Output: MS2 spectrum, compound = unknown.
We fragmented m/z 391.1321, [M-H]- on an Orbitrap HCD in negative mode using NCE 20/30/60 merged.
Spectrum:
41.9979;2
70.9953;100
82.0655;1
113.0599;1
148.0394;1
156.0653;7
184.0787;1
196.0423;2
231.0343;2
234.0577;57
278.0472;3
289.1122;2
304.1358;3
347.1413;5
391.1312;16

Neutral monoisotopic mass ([M-H]-): 391.1321 + 1.0073 = 392.1394 Da
Exam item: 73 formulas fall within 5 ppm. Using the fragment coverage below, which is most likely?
C13H25N6O4PS -0.5 ppm, 100%
C14H25ClN6O3S -0.9 ppm, 100%
C19H24N2O5S -3.1 ppm, 100%
Tied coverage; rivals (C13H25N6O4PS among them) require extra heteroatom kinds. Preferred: C19H24N2O5S, -3.1 ppm, RDBE 9.
Fragment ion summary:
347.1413 C18H23N2O3S-, loss of carbon dioxide (CO2)
156.0653 C7H10NO3-, loss of C12H13NO2S
Parts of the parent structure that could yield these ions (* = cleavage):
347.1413 *C(CC(C)C)NC(=O)c1sc(-c2ccc(OC)c(OC)c2)nc1C
156.0653 *C(=O)NC(CC(C)C)C(=O)O
Identity: EiM08-12818, C19H24N2O5S, structure COc1ccc(-c2nc(C)c(C(=O)NC(CC(C)C)C(=O)O)s2)cc1OC.
What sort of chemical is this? Carboxylic acids and derivatives / Amino acids, peptides, and analogues
